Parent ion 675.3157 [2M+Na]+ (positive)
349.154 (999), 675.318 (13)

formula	C19H22N2O3
instrument	Bruker timsTOF Pro 2
collision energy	stepped 20/40/60 eV
ccs	258.7
